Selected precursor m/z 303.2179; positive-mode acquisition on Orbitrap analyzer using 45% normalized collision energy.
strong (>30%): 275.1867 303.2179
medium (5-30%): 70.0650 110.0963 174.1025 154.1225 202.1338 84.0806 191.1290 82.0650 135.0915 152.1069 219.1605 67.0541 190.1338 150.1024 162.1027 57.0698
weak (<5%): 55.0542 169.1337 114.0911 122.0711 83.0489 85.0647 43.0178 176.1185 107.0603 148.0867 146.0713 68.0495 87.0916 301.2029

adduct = [M+H]+
neutral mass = 302.2107
fragments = 275.1867 C15H23N4O+, 110.0963 C7H12N+, 70.0650 C4H8N+
diagnostic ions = 70.0650 = pyrrolinium (proline/pyrrolidine immonium)
formula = C17H26N4O
groups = tertiary amine, aniline nitrogen, pyrrolidine, pyrimidine
smiles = c1nc(NC2CCN(C3CCOCC3)C2)cc(C2CCC2)n1
